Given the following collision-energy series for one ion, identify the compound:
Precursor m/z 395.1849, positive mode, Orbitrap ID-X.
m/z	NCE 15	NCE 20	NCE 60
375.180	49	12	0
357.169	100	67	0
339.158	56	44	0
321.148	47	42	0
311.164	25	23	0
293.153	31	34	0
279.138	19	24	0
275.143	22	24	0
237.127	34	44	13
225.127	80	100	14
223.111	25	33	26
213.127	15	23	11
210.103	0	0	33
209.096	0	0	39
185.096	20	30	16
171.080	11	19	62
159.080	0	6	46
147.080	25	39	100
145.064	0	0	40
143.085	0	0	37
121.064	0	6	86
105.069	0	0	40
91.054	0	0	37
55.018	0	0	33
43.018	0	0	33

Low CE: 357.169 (C21H25O5+) most intense. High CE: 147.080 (C10H11O+) most intense.
- PRECURSOR_TYPE: [M+H]+
- What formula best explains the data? C21H27FO6
- Structural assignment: CC12C=CC(=O)C=C1CCC1C3CC(O)C(O)(C(=O)CO)C3(C)CC(O)C12F
- What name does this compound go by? triamcinolone
